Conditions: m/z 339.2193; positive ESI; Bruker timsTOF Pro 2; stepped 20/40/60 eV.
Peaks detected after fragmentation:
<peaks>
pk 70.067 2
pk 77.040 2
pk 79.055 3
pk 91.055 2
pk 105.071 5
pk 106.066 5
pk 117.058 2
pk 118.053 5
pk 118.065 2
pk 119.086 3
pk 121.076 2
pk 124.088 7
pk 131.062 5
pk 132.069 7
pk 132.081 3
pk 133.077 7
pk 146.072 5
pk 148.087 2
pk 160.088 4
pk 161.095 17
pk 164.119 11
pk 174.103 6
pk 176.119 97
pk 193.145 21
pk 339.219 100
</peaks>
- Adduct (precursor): [M+H]+
- Which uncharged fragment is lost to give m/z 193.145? C10H10O
- What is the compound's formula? C20H26N4O
- DBE: 10
- Substructure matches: amide, benzene ring, pyrrolidine
- Give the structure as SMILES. Cc1ccccc1CCC(=O)N1CCCC1c1ccc(N(C)C)nn1
